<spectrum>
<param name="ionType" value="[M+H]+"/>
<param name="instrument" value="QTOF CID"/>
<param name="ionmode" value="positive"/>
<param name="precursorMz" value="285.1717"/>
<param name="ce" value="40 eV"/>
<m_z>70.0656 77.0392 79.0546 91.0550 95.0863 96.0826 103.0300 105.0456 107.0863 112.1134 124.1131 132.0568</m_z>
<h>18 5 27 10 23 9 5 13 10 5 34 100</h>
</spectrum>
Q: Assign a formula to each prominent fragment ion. 132.0568 C7H6N3+, 124.1131 C8H14N+, 107.0863 C8H11+, 105.0456 C6H5N2+, 95.0863 C7H11+, 91.0550 C7H7+, 79.0546 C6H7+, 70.0656 C4H8N+. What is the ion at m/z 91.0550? C7H7+. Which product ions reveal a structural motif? 70.0656 = pyrrolinium (proline/pyrrolidine immonium). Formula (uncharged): C16H20N4O. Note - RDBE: 9. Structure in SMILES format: C1CCN(C(C)=O)C1C1CCCN1c1ncccc1C#N. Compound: 2-{1'-acetyl-[2,2'-bipyrrolidin]-1-yl}pyridine-3-carbonitrile.
